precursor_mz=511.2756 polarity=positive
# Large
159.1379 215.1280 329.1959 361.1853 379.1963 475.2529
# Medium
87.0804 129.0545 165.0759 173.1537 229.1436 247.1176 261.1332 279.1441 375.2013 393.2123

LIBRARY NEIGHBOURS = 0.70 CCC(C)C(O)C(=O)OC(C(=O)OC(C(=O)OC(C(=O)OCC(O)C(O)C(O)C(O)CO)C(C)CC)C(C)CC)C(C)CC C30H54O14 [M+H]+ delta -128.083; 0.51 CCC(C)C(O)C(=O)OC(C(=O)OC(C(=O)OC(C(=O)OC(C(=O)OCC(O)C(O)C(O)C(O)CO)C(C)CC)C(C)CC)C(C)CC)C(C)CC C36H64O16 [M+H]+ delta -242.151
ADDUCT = [M+H]+
NEUTRAL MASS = 510.2676
FORMULA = C23H42O12
NEUTRAL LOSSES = H4O2 (two waters) to 475.2529
SMILES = CCC(C)C(O)C(=O)OC(C(=O)OC(C(=O)OCC(O)C(O)C(O)C(O)CO)C(C)CC)C(C)C
INSTRUMENT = Orbitrap ID-X
COLLISION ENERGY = 15% (normalized)
